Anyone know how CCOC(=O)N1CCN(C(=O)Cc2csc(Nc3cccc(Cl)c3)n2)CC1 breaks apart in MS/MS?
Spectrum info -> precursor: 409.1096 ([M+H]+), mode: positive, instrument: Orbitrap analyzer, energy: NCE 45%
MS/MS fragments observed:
71.0602=0.03,85.0759=0.02 = C4H9N2+,87.0915=0.09 = C4H11N2+,113.0708=0.36 = C5H9N2O+,159.1127=0.24 = C7H15N2O2+,188.0402=0.06 = C10H8N2S+,223.0092=1.00 = C10H8ClN2S+,251.0040=0.43 = C11H8ClN2OS+
